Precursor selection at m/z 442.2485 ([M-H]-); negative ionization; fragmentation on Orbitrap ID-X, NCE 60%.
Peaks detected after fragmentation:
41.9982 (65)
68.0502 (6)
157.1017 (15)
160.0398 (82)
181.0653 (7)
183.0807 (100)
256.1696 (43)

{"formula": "C28H33N3O2", "smiles": "CCCCN1C(=O)c2ccccc2C(C(=O)NCCc2c[nH]c3ccccc23)C12CCCC2", "name": "EiM08-30567"}
